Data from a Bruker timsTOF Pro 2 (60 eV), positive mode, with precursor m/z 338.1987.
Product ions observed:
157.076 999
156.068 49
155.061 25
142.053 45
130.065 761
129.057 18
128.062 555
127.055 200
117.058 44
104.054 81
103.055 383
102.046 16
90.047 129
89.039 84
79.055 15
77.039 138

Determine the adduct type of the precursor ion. [M+H]+. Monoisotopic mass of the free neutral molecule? 337.1903. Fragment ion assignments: 157.076 C10H9N2+; 130.065 C9H8N+; 128.062 C10H8+. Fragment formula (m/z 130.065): C9H8N+. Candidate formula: C19H23N5O. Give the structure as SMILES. Cc1cnn(CC2CN(Cc3ccc(-n4cccn4)cc3)CCO2)c1.
